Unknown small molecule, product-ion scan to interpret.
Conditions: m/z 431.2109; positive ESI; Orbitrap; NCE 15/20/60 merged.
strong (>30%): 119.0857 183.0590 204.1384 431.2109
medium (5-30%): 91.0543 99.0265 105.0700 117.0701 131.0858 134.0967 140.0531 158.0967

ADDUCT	[M+H]+
FORMULA	C22H30N4O3S
SMILES	C1CN(CC(NC(=O)C(=O)NCCc2sc(C)nc2C)c2ccc(C)cc2)CCO1
